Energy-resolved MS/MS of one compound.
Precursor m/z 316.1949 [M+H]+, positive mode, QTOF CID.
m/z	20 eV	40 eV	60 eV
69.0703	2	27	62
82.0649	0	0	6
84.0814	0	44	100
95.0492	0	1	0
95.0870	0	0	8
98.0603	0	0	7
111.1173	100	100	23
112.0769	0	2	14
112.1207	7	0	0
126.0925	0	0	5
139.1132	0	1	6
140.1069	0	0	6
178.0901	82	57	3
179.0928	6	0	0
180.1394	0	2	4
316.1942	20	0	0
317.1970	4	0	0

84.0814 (C5H10N+) becomes the base peak at high energy, while 111.1173 (C8H15+) holds that role at low energy.
FORMULA	C16H29NO3S
SMILES	CCS(=O)(=O)C1CCN(C(=O)C2(C)CCCCCC2)CC1
